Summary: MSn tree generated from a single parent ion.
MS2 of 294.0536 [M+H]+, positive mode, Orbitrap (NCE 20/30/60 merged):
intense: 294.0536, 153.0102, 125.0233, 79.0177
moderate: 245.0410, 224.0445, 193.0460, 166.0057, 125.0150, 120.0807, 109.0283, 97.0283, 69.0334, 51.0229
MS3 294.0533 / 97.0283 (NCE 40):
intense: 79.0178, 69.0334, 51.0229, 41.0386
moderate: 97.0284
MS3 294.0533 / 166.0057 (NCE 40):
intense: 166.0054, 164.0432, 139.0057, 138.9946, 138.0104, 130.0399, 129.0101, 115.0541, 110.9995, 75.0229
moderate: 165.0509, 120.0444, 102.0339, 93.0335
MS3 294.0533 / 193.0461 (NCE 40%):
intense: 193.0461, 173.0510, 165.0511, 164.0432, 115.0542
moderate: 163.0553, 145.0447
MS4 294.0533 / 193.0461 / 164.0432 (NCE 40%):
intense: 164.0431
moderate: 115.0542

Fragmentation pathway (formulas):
C14H13ClNO4+, minus C9H8ClNO2 gives C5H5O2+
C14H13ClNO4+, minus C6H8O3 gives C8H5ClNO+
Which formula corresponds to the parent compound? C14H12ClNO4
Putative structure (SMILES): Cc1cc(Cl)ccc1C(=O)NCc1ccc(C(=O)O)o1
